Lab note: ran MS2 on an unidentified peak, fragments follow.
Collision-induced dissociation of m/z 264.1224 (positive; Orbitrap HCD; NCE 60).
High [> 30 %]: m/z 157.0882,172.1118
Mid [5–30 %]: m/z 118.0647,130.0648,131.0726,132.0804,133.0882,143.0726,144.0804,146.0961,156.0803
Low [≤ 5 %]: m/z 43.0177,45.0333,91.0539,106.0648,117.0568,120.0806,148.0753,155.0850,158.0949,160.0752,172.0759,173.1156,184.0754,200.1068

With [M+H]+ as the ion type, we get M = 264.1224 - 1.0073 = 263.1151.
5 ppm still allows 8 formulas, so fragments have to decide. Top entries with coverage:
C8H18N5O3P +1.5 ppm, 94%
C14H17NO4 -2.4 ppm, 97%
C15H18FNS +2.8 ppm, 93%
C7H14FN7O3 +3.5 ppm, 97%
Coverage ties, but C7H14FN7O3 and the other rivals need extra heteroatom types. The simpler C14H17NO4 is right (-2.4 ppm; RDBE 7).
Interpreting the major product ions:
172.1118 C12H14N+, loss of C2H4O4
157.0882 C11H11N+, loss of C3H7O4
156.0803 C11H10N+, loss of C3H8O4
146.0961 C10H12N+, loss of C4H6O4
144.0804 C10H10N+, loss of C4H8O4
132.0804 C9H10N+, loss of C5H8O4
131.0726 C9H9N+, loss of C5H9O4
Confirmed: CC(O)(CN1C(=O)C(C)(C)c2ccccc21)C(=O)O (C14H17NO4).
